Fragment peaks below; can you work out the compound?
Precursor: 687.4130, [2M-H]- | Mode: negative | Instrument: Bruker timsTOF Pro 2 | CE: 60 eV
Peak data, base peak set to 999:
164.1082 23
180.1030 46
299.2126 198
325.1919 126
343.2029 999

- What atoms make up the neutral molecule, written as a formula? C20H28N2O3
- Anyone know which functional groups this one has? carboxylic acid; amide; tertiary amine; benzene ring; pyrrolidine
- What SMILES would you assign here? O=C(CN1C(C(=O)O)CC2CCCCC21)NCCCc1ccccc1
- Known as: 1-{[(3-phenylpropyl)carbamoyl]methyl}-octahydro-1H-indole-2-carboxylic acid
